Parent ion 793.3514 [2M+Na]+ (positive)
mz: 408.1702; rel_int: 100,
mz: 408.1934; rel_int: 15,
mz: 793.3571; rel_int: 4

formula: C21H24FN3O3
instrument: Bruker timsTOF Pro 2
collision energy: 20 eV
ccs: 274.6
